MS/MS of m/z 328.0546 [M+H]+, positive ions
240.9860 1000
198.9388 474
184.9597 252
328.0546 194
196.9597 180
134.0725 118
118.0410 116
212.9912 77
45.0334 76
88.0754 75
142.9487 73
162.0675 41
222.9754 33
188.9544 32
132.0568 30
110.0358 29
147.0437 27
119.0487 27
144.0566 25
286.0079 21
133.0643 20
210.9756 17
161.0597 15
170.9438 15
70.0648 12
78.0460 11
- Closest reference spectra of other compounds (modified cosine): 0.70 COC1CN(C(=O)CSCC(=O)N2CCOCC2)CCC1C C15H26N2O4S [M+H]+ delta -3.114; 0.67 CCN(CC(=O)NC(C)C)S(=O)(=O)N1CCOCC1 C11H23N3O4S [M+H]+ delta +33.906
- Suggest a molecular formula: C14H18BrNO3
- Write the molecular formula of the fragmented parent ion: C14H19BrNO3+
- Functional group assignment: amide, benzene ring, morpholine, aryl bromide
- Which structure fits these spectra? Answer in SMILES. CCCOc1ccc(Br)cc1C(=O)N1CCOCC1
- Instrument: Orbitrap ID-X
- Collision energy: merged NCE 20/30/60
